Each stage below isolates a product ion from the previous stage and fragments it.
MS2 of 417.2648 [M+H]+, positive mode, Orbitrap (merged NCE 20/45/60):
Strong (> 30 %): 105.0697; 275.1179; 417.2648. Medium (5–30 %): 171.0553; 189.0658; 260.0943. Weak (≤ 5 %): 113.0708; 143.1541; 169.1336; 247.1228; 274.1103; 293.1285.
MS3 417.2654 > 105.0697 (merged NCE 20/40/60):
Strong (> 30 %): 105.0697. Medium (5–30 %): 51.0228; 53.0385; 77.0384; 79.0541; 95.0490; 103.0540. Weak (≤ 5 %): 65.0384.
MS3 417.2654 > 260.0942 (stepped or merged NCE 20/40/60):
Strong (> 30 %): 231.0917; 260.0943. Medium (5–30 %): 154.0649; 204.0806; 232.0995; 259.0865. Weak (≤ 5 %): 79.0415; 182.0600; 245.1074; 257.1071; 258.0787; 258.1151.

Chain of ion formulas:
C26H33N4O+ -(C18H24N4O)-> C8H9+
C26H33N4O+ -(C9H21N2)-> C17H12N2O+
{"formula": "C26H32N4O", "smiles": "c1ccc(C)c(Cn2cc(-c3ccncc3)cc2C(=O)N2CCN(CC(C)C)CC2)c1", "name": "1-{1-[(2-METHYLPHENYL)METHYL]-4-(PYRIDIN-4-YL)-1H-PYRROLE-2-CARBONYL}-4-(2-METHYLPROPYL)PIPERAZINE"}
